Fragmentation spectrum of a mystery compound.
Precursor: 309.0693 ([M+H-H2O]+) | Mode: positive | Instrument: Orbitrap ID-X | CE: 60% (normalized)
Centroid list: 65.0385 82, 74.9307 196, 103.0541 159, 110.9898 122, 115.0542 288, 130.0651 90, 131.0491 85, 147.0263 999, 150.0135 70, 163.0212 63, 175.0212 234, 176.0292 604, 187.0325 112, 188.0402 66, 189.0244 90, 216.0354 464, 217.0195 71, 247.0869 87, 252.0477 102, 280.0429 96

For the [M+H-H2O]+ case the neutral comes to 309.0693 + 17.0033 = 326.0726 Da.
Got 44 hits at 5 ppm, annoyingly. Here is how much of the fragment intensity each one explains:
C8H16FN6O3PS -0.1 ppm, 95%
C17H14N2O3S +0.2 ppm, 95%
C9H16ClFN6O2S -0.7 ppm, 95%
C14H15FN2O4S -3.3 ppm, 89%
C11H15N6O2PS +3.4 ppm, 89%
Candidate C17H14N2O3S preferred (+0.2 ppm, RDBE 12); candidates such as C8H16FN6O3PS achieve the same coverage only with more heteroatom kinds.
Annotated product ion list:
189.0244 C10H7NOS+, loss of C7H6NO
176.0292 C10H8OS+, loss of C7H5N2O
175.0212 C10H7OS+, loss of C7H6N2O
147.0263 C9H7S+, loss of C8H6N2O2
110.9898 C5H3OS+, loss of C12H10N2O
Candidate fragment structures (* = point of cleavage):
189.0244 *NCC(*)c1ccc(-c2ccco2)s1
176.0292 *CC(*)c1ccc(-c2ccco2)s1
175.0212 *CC(*)c1ccc(-c2ccco2)s1
110.9898 *c1ccc(C(*)O)s1
The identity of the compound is n1c(NCC(O)c2ccc(-c3ccco3)s2)oc2ccccc12, formula C17H14N2O3S.
